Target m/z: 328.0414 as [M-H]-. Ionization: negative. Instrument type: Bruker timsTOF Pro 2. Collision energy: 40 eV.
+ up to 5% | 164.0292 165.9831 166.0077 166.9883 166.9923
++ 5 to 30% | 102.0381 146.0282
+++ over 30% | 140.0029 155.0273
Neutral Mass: 329.0489
Precursor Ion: C14H15ClNO4S-
Fragments: 166.0077 C8H5ClNO-, 155.0273 C8H8ClO-, 146.0282 C5H8NO2S-, 102.0381 C4H8NS-
Formula: C14H16ClNO4S
Rdbe: 7
Groups: carboxylic acid; amide; methoxy; thioether; benzene ring; aryl chloride
Smiles: COc1ccc(Cl)cc1CC(=O)NC1(C(=O)O)CCSC1
